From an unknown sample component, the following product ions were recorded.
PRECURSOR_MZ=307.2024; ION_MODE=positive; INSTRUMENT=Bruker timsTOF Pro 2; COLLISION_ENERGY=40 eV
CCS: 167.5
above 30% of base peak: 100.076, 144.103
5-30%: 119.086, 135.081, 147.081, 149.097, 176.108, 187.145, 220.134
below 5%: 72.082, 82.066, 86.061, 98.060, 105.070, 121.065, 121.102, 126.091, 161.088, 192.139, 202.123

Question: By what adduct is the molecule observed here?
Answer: [M+H]+
Question: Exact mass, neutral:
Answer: 306.1943
Question: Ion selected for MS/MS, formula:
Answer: C17H27N2O3+
Question: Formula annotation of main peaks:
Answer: 220.134 C13H18NO2+; 176.108 C11H14NO+; 147.081 C10H11O+; 144.103 C7H14NO2+; 100.076 C5H10NO+
Question: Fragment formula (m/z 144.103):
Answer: C7H14NO2+
Question: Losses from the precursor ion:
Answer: C4H9NO (morpholine) to 220.134
Question: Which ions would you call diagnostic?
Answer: 100.076 = methylene-morpholinium
Question: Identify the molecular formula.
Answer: C17H26N2O3
Question: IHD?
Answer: 6
Question: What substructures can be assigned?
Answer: alcohol; tertiary amine; benzene ring; morpholine
Question: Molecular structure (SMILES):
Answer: Cc1ccc2c(c1)CN(CC(O)CN1CCOCC1)CCO2
